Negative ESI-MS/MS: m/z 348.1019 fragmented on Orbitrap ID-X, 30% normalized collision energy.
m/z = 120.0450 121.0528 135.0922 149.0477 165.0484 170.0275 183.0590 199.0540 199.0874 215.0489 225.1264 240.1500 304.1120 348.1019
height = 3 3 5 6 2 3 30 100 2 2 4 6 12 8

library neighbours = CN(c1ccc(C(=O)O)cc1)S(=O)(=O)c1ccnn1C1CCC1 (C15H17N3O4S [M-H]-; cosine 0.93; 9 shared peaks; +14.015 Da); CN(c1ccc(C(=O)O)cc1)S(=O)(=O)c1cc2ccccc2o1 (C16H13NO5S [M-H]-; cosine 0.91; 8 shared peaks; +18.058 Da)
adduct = [M-H]-
neutral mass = 349.1096
candidate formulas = C11H17ClF5N5 (-0.3 ppm), C11H26Cl2N3O3P (+0.8 ppm), C11H20ClN7O2S (+1.2 ppm), C16H19N3O4S (-1.3 ppm), C10H20N7O3PS (+1.7 ppm); 44 CHNOPSFCl formulas within 5 ppm
formula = C16H19N3O4S
precursor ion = C16H18N3O4S-
rdbe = 9
smiles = CN(c1ccc(C(=O)O)cc1)S(=O)(=O)c1c2c(nn1C)CCCC2
